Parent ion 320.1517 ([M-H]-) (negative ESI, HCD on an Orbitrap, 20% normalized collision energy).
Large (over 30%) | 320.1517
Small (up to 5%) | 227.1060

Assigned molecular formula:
C18H19N5O
Double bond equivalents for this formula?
12
Proposed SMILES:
Cc1ccc(Oc2ccc(Nc3cc(C(C)C)ncn3)cc2)nn1
